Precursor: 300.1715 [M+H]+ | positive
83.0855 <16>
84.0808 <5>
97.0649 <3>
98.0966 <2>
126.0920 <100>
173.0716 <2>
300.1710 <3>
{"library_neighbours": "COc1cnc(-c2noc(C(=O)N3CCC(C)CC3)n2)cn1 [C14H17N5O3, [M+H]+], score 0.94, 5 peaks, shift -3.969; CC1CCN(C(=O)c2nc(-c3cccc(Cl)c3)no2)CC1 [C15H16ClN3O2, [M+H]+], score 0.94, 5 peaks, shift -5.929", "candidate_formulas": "C17H21N3O2 (+2.8 ppm), C12H22ClN7 (+5.7 ppm), C14H25N3O2S (-8.4 ppm), C12H19F2N7 (-9.3 ppm); 21 CHNOPSFCl formulas within 10 ppm", "formula": "C17H21N3O2", "fragments": "126.0920 C7H12NO+, 84.0808 C5H10N+, 83.0855 C6H11+", "name": "1-[3-(4-ethylphenyl)-1,2,4-oxadiazole-5-carbonyl]-4-methylpiperidine", "smiles": "CCc1ccc(-c2noc(C(=O)N3CCC(C)CC3)n2)cc1", "instrument": "Bruker timsTOF Pro 2", "collision_energy": "20/40/60 eV combined", "ccs": "178.2"}
